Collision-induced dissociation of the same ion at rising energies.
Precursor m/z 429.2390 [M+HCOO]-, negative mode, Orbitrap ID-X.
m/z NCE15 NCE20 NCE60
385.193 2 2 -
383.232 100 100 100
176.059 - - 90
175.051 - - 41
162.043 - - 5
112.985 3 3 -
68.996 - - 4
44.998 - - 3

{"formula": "C23H32N2O3", "smiles": "CC1CCC2C(C)(C)C(O)CCC2(C)C12Cc1c(O)cc3c(c1O2)C(N)=NC3"}
